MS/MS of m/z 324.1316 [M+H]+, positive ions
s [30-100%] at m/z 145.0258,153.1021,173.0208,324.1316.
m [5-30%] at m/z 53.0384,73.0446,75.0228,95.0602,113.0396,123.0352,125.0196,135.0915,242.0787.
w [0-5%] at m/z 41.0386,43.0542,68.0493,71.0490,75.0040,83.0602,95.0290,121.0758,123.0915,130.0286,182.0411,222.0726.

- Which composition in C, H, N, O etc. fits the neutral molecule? C16H16F3N3O
- Can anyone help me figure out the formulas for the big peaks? 242.0787 C12H11F3NO+, 173.0208 C8H4F3O+, 145.0258 C7H4F3+, 135.0915 C8H11N2+, 125.0196 C7H3F2+, 95.0602 C5H7N2+, 75.0228 C6H3+, 53.0384 C4H5+
- Which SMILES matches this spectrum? Cc1cnn(CC2CN(C(=O)c3ccccc3C(F)(F)F)C2)c1
- Which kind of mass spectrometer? Orbitrap ID-X, MSn scans merged into one pseudo-MS2
- Collision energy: NCE 20/40/45/60 merged
